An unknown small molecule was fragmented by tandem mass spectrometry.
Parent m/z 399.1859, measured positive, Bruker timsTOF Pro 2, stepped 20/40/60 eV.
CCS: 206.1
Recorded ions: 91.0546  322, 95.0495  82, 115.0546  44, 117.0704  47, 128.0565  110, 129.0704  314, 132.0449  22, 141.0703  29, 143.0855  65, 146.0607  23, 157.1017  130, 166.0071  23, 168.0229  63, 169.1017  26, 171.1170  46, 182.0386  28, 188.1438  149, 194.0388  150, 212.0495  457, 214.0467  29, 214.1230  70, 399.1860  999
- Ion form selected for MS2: [M+H]+
- Calc. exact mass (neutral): 398.1776
- Fragmentation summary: 214.1230 C14H16NO+, 194.0388 C8H8N3OS+, 188.1438 C13H18N+, 157.1017 C12H13+, 143.0855 C11H11+, 129.0704 C10H9+, 95.0495 C6H7O+, 91.0546 C7H7+
- Note: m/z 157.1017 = C12H13+
- Composition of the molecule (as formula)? C21H26N4O2S
- List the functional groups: urea; benzene ring; pyrrolidine
- Structure, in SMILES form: O=C(Nc1nnc(C2CCOCC2)s1)N1CC(c2ccccc2)C2(CCC2)C1
